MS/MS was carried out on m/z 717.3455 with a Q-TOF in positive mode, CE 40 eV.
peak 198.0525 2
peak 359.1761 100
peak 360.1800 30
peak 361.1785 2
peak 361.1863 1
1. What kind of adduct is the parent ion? [2M+H]+
2. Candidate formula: C23H22N2O2
